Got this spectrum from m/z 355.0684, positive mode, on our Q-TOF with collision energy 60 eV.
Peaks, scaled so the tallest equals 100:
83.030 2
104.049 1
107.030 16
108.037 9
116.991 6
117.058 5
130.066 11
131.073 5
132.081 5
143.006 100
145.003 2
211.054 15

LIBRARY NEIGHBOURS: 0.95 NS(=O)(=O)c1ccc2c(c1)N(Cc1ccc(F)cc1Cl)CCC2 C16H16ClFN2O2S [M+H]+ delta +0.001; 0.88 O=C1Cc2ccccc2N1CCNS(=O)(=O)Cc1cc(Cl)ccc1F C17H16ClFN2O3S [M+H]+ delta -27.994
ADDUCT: [M+H]+
CANDIDATE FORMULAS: C16H16ClFN2O2S (+1.7 ppm), C13H20Cl2F4S (+3.5 ppm), C22H11FN2S (-4.4 ppm), C15H13F2N2O4P (+8.5 ppm); 145 CHNOPSFCl formulas within 10 ppm
FORMULA: C16H16ClFN2O2S
FRAGMENTS: 211.054 C9H11N2O2S+, 143.006 C7H5ClF+, 130.066 C9H8N+, 108.037 C7H5F+, 107.030 C7H4F+
GROUPS: aniline nitrogen; sulfonamide; benzene ring; aryl fluoride; aryl chloride
SMILES: NS(=O)(=O)c1ccc2c(c1)N(Cc1ccc(Cl)c(F)c1)CCC2
